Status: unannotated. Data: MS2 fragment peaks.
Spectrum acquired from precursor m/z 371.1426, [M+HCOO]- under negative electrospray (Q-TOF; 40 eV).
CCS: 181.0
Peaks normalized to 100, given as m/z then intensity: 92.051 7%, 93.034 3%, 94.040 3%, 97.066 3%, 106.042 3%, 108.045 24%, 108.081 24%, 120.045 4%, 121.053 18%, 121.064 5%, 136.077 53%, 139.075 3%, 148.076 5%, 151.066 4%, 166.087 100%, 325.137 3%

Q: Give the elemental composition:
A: C16H20F2N2O3
Q: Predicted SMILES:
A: Cc1cc(C2(C(=O)NC3CC4C(C3)C4(F)F)CCOCC2)on1
Q: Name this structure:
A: N-{6,6-difluorobicyclo[3.1.0]hexan-3-yl}-4-(3-methyl-1,2-oxazol-5-yl)oxane-4-carboxamide
